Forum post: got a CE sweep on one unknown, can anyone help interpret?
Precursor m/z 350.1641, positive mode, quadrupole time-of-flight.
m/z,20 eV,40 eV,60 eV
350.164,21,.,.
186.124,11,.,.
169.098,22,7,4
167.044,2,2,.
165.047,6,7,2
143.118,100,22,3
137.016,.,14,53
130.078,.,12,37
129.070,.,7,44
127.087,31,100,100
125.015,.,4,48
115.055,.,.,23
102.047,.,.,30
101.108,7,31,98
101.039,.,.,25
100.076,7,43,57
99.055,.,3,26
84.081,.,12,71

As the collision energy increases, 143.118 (C7H15N2O+) gives way to 127.087 (C6H11N2O+) as the dominant ion.
Adduct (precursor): [M+H]+
Which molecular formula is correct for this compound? C18H24ClN3O2
Structure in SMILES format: CC(=O)N1CCCN(C(=O)NCC2(c3ccc(Cl)cc3)CC2)CC1
